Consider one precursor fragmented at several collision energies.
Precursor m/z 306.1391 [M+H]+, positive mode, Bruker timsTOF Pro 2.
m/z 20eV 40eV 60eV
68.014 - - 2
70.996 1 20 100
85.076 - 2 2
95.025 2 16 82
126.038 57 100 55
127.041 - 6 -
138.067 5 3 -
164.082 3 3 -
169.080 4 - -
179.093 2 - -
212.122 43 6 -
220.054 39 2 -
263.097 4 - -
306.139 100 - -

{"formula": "C14H19N5OS", "smiles": "c1(C(=O)N2CCN(Cc3csc(CC)n3)CC2)cn[nH]c1"}
